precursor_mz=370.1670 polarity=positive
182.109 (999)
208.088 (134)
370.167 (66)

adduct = [M+H]+
neutral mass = 369.1601
formula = C19H20FN5O2
fragments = 208.088 C10H11FN3O+, 182.109 C9H13FN3+
rdbe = 12
groups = lactam; urea; benzene ring; pyridine; piperazine; aryl fluoride
smiles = O=C1NCCc2ccc(NC(=O)N3CCN(c4ncccc4F)CC3)cc21
instrument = Orbitrap ID-X
collision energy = NCE 15%
